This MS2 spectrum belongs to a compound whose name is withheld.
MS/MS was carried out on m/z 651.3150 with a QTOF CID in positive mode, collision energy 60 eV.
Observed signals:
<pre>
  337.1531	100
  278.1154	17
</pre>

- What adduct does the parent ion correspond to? [2M+Na]+
- Neutral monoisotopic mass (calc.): 314.1630
- Which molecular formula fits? C18H22N2O3
- rdbe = 9
- Enter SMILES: NC(=O)CC1(O)CCCN(C(=O)c2ccc3c(c2)CCC=C3)C1
- State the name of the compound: 2-[1-(7,8-dihydronaphthalene-2-carbonyl)-3-hydroxypiperidin-3-yl]acetamide
